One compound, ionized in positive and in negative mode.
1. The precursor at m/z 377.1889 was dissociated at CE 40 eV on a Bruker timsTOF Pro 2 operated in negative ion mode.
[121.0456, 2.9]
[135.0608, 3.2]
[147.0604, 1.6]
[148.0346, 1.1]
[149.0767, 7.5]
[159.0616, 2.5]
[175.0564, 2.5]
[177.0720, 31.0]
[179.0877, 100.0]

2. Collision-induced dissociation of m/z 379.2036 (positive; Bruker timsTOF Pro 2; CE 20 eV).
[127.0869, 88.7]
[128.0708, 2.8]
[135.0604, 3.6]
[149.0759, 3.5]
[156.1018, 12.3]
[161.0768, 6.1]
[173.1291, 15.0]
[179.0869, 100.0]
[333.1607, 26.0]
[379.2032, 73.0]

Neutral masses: 378.1962 from 377.1889 as [M-H]-; 378.1963 from 379.2036 as [M+H]+.
FORMULA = C20H27FN2O4
FRAGMENTS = from the [M+H]+ precursor, 333.1607 C18H22FN2O3+, 179.0869 C11H12FO+, 173.1291 C8H17N2O2+, 156.1018 C8H14NO2+, 127.0869 C6H11N2O+
SMILES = CCOC(=O)N1CCC(NC(=O)C2(c3cccc(F)c3)CCOCC2)CC1
